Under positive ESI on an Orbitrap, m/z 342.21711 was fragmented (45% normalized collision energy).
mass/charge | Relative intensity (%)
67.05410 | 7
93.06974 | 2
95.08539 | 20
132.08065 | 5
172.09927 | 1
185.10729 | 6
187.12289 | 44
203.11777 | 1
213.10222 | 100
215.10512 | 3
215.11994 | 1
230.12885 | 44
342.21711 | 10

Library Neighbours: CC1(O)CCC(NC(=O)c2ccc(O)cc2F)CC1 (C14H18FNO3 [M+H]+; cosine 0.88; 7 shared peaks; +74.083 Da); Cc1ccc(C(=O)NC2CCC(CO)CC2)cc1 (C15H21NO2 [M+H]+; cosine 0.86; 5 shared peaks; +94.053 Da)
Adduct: [M+H]+
Formula: C20H27N3O2
Fragments: 230.12885 C13H16N3O+, 213.10222 C13H13N2O+, 187.12289 C12H15N2+, 95.08539 C7H11+, 67.05410 C5H7+
Groups: amide, alcohol, benzene ring
Smiles: c1cc(C(=O)NC2CCC(CO)CC2)cc2nc(CC)c(CC)nc12
